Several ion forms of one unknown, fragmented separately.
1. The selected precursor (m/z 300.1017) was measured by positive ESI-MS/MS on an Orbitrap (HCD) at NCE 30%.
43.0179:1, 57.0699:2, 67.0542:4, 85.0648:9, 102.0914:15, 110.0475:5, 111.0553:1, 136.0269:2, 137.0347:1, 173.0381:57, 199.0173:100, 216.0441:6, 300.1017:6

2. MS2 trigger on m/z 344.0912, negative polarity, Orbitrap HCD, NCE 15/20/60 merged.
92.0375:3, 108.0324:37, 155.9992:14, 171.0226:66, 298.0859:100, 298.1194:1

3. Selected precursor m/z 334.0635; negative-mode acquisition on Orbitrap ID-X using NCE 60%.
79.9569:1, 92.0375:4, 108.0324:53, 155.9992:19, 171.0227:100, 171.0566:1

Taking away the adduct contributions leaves 299.0944 from 300.1017 as [M+H]+, 299.0930 from 344.0912 as [M+HCOO]-, 299.0941 from 334.0635 as [M+Cl]-.
Formula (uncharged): C12H17N3O4S. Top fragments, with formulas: from the [M+H]+ precursor, 216.0441 C7H10N3O3S+; 199.0173 C7H7N2O3S+; 173.0381 C6H9N2O2S+; 102.0914 C5H12NO+; 85.0648 C5H9O+. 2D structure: CS(=O)(=O)c1ccc(NC(=O)NC2CCOCC2)cn1. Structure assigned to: 3-(6-methanesulfonylpyridin-3-yl)-1-(oxan-4-yl)urea.
